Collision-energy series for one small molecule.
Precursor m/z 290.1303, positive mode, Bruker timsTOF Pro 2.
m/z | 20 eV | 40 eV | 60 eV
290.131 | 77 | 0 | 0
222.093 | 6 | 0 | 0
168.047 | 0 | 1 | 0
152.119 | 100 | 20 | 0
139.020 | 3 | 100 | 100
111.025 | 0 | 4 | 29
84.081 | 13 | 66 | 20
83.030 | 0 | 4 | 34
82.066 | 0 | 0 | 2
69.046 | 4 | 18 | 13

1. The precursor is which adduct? [M+H]+
2. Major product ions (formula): 139.020 C7H4FO2+, 111.025 C6H4FO+, 84.081 C5H10N+, 83.030 C5H4F+, 69.046 C3H5N2+
3. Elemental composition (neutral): C15H16FN3O2
4. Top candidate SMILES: O=C(c1ccc(F)cc1O)N1CCC(n2ccnc2)CC1
